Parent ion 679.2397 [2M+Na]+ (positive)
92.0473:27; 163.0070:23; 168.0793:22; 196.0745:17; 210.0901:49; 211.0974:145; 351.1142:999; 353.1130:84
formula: C18H20N2O2S
smiles: Cc1ccc(S(=O)CC(=O)NC2(c3ccccc3)CCC2)nc1
instrument: Bruker timsTOF Pro 2
collision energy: 20/40/60 eV combined
ccs: 251.9
